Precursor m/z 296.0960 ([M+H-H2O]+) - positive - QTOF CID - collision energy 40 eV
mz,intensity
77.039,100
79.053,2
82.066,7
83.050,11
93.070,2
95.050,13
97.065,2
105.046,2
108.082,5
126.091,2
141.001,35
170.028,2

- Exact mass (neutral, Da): 313.0984
- Composition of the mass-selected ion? C14H18NO4S+
- Peak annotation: 141.001 C6H5O2S+; 95.050 C6H7O+; 83.050 C5H7O+; 82.066 C5H8N+; 77.039 C6H5+
- Annotation, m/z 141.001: C6H5O2S+
- Fragment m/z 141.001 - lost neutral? C8H13NO2
- Substructure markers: 77.039 = phenyl
- Provide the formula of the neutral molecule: C14H19NO5S
- What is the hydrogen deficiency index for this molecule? 6
- Notes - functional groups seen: carboxylic acid, sulfonamide, benzene ring
- Please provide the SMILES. O=C(O)C(CNS(=O)(=O)c1ccccc1)C1CCOCC1
